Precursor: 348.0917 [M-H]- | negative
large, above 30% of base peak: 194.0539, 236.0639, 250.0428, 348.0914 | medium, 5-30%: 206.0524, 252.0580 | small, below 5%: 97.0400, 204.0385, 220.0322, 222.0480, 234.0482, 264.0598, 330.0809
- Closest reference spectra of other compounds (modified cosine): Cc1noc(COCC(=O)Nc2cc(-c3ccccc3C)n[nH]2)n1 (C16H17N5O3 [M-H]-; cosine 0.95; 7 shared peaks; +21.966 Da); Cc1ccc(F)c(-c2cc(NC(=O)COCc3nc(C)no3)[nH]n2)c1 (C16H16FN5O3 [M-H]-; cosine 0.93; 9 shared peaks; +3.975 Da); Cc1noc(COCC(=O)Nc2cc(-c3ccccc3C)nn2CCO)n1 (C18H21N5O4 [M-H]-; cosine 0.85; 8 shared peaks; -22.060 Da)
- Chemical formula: C15H13F2N5O3
- Give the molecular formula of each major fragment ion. 250.0428 C11H6F2N3O2-; 236.0639 C11H8F2N3O-; 234.0482 C11H6F2N3O-; 206.0524 C10H6F2N3-; 194.0539 C9H6F2N3-; 97.0400 C4H5N2O-
- Interpret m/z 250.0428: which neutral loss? C4H6N2O
- Translate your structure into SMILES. Cc1noc(COCC(=O)Nc2cc(-c3cccc(F)c3F)n[nH]2)n1
- MS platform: Bruker timsTOF Pro 2
- CE: 20 eV
- Collision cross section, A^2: 196.4
